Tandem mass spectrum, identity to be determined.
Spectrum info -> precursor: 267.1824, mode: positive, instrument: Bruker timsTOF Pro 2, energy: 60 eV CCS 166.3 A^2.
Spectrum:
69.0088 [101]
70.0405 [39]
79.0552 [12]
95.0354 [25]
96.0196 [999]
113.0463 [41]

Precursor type [M+H]+; M(neutral) = 267.1824 - 1.0073 = 266.1751 Da.
Candidates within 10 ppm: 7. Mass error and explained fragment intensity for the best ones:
C11H27N2O3P -3.0 ppm, 91%
C13H22N4O2 +3.2 ppm, 100%
C12H27ClN2O2 -3.7 ppm, 84%
C8H23ClN8 +6.4 ppm, 82%
C13H22N4O2 is favoured by the fragmentation data (+3.2 ppm; RDBE 5).
Main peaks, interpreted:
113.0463 C3H5N4O+, loss of C10H18O
96.0196 C3H2N3O+, loss of C10H21NO
70.0405 C2H4N3+, loss of C11H19NO2
Matched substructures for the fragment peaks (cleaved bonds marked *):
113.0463 *NC(=O)c1ncn(*)n1
96.0196 *C(=O)c1ncn(*)n1
70.0405 *c1ncn(*)n1
Conclusion: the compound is CC1(NC(=O)c2ncn(C(C)(C)C)n2)CCCOC1, formula C13H22N4O2.
A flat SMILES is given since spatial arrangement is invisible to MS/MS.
